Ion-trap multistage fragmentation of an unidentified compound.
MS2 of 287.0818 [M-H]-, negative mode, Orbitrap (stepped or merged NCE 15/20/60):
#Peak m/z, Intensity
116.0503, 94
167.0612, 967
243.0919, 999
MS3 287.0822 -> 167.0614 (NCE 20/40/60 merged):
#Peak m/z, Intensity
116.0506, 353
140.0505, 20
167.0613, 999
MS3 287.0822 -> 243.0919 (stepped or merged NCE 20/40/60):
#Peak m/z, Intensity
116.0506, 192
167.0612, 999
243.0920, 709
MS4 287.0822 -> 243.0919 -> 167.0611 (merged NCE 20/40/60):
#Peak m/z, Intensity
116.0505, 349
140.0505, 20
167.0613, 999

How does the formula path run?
C18H11N2O2- -(C7H4O2)-> C11H7N2-
C18H11N2O2- -(CO2)-> C17H11N2- -(C6H4)-> C11H7N2-
1. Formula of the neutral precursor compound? C18H12N2O2
2. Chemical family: Substituted pyrroles
3. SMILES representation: N#CC(=Cc1cn(-c2ccccc2)c2ccccc12)C(=O)O
